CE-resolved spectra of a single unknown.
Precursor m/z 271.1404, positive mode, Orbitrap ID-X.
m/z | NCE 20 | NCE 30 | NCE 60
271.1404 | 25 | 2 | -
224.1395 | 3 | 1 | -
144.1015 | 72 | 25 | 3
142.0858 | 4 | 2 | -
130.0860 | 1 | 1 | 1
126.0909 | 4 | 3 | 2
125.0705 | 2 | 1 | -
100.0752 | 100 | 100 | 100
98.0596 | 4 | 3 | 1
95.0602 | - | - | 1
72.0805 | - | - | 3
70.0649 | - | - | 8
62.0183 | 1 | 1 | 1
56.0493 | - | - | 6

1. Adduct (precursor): [M+H]+
2. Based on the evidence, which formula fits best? C11H18N4O4
3. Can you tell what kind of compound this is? Organoheterocyclic compounds > Azoles > Imidazoles
4. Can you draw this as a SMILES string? Cc1ncc([N+](=O)[O-])n1CC(O)CN1CCOCC1
5. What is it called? Morinidazole (R enantiomer)
